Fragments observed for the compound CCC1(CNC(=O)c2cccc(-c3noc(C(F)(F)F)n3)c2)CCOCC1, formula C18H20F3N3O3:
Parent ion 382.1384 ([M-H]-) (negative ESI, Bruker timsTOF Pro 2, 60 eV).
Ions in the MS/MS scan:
abundant (30-100%): [136.996]
less abundant (5-30%): [68.996 164.067]
CCS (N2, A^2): 202.9
